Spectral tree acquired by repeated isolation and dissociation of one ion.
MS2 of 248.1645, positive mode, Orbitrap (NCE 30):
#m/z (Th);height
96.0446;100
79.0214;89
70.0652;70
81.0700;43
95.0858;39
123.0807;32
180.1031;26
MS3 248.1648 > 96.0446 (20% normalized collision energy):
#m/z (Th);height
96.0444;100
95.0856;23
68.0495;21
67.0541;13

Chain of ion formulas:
C15H22NO2+ -(C10H16O)-> C5H6NO+
How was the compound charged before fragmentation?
[M+H-2H2O]+
Which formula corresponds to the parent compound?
C15H25NO4
In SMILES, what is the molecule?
CC(C(=O)CCCCC(O)C(C)O)C(=O)N1C=CCC1
